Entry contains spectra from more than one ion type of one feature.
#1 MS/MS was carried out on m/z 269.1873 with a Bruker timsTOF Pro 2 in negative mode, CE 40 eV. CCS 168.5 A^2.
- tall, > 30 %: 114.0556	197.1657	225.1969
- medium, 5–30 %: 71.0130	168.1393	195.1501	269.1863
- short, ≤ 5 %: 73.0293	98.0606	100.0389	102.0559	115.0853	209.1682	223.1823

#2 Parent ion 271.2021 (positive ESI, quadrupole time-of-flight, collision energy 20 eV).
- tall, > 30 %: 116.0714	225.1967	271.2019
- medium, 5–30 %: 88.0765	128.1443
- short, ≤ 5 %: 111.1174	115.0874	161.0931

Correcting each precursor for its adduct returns 270.1946 from 269.1873 as [M-H]-, 270.1948 from 271.2021 as [M+H]+.
Formula:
C14H26N2O3
Fragment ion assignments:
from the [M-H]- precursor, 225.1969 C13H25N2O-; 197.1657 C11H21N2O-; 195.1501 C11H19N2O-; 168.1393 C10H18NO-; 114.0556 C5H8NO2-
Annotation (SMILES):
CC1CCCC(NC(=O)CN(C)C(C)C(=O)O)C1C
